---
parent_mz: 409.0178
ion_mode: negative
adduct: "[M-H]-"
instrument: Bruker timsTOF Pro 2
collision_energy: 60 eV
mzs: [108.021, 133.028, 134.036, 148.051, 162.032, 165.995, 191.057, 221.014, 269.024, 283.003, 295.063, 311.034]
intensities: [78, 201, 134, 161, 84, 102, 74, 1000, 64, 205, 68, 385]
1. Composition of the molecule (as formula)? C16H12ClFN4O4S
2. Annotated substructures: carboxylic acid, phenol, thioether, benzene ring, pyrimidine, aryl fluoride, aryl chloride
3. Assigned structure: O=C(O)CCc1nc2c(=O)[nH]c(SCc3c(F)cccc3Cl)nc2nc1O
